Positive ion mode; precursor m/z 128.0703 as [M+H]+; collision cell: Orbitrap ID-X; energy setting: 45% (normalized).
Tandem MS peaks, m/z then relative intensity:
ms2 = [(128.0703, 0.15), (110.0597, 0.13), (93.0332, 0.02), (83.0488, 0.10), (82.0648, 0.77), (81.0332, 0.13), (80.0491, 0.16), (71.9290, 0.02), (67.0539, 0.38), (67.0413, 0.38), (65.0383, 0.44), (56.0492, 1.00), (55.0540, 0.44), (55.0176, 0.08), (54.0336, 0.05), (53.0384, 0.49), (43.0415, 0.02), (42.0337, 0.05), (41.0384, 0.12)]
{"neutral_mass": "127.0633", "precursor_ion": "C6H10NO2+", "fragments": "82.0648 C5H8N+; 65.0383 C5H5+; 56.0492 C3H6N+; 55.0540 C4H7+; 53.0384 C4H5+", "neutral_losses": "CH2O2 (formic acid (or H2O + CO)) to 82.0648, C2H5NO2 (glycine) to 53.0384", "formula": "C6H9NO2", "rdbe": "3", "class": "Organic acids and derivatives / Carboxylic acids and derivatives", "groups": "carboxylic acid; secondary amine; pyrrolidine", "name": "2-Azabicyclo[2.1.1]hexane-1-carboxylic acid", "smiles": "O=C(O)C12CC(CN1)C2"}
